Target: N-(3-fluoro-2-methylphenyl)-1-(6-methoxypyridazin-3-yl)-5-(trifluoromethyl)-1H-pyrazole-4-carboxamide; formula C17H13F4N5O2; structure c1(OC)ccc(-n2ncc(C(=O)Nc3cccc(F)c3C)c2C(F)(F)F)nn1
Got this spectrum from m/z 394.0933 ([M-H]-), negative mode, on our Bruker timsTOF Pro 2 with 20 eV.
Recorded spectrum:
# above 30% of base peak
243.0500 394.0923
# 5-30%
173.0466 208.0202 216.0389 223.0431 239.0185 269.0287
# below 5%
186.0285 200.0293 226.0231 228.0262 270.0363
